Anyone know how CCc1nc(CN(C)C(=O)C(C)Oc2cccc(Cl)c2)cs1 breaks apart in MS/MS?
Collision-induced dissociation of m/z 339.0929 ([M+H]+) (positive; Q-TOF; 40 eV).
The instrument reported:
218.064 [2.5] 155.065 [4.7] 155.027 [5.3] 140.054 [7.1] 126.038 [100.0] 70.996 [11.3]
CCS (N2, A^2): 169.8
